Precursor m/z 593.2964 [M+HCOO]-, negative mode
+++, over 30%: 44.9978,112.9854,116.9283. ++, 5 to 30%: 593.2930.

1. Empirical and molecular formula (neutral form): C30H44O9
2. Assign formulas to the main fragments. 44.9978 CHO2-
3. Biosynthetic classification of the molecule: Terpenoids / Steroids
4. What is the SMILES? COC1CC(OC2CCC3(C=O)C4CCC5(C)C(C6=CC(=O)OC6)CCC5(O)C4CCC3(O)C2)OC(C)C1O
5. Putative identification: Cymarin
6. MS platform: Orbitrap ID-X
7. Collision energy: NCE 20
